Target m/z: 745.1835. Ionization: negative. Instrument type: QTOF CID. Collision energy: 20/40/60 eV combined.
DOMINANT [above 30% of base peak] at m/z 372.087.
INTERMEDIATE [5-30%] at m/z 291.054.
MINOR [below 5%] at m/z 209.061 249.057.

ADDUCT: [2M-H]-
FORMULA: C22H15NO5
SMILES: O=C1c2oc3ccccc3c(=O)c2C(c2cccc(O)c2)N1Cc1ccco1
